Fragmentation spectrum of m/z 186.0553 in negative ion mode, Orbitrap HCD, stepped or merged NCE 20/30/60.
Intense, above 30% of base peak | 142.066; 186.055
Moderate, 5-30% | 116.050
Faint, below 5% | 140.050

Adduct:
[M-H]-
Which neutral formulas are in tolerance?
C6H10ClN5 (+0.6 ppm), C6H9F4NO (+2.9 ppm), C11H9NO2 (-4.0 ppm)
Formula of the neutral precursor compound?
C11H9NO2
MS2 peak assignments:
142.066 C10H8N-, 116.050 C8H6N-
Q: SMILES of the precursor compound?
O=C(O)C=Cc1c[nH]c2ccccc12
Substance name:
3-Indoleacrylic acid
Source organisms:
Chondria atropurpurea
